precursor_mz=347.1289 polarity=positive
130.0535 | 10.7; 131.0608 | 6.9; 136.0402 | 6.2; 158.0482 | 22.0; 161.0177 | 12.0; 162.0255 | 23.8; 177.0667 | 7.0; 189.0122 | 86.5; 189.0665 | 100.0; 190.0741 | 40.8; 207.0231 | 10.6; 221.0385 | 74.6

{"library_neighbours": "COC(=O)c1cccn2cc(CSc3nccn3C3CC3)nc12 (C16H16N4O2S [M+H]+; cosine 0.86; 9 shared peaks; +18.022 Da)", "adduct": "[M+H]+", "formula": "C15H18N6O2S", "precursor_ion": "C15H19N6O2S+", "smiles": "COC(=O)c1cccn2cc(CSc3nnnn3C(C)(C)C)nc12", "instrument": "Bruker timsTOF Pro 2", "collision_energy": "40 eV", "ccs": "178.6"}
